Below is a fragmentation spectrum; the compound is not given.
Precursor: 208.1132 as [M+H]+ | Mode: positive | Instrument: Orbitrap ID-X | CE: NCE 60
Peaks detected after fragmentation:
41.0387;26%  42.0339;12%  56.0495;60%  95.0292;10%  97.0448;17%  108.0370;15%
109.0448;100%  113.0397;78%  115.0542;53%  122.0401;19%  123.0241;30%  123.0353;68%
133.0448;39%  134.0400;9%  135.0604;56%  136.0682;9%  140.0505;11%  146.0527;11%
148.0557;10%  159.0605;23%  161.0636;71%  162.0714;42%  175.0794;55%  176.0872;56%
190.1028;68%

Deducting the [M+H]+ adduct from the precursor gives 208.1132 - 1.0073 = 207.1059 Da.
Got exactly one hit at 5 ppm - C12H14FNO, -0.1 ppm error, RDBE 6.
With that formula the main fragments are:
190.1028 C12H13FN+, loss of water (H2O)
176.0872 C11H11FN+, loss of CH4O
175.0794 C11H10FN+, loss of CH5O
162.0714 C10H9FN+, loss of C2H6O
161.0636 C10H8FN+, loss of C2H7O
135.0604 C9H8F+, loss of C3H7NO
115.0542 C9H7+, loss of C3H8FNO
109.0448 C7H6F+, loss of C5H9NO; fluorobenzyl
56.0495 C3H6N+, loss of C9H9FO
Candidate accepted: CCC(=NO)C(C)=Cc1ccc(F)cc1, C12H14FNO.
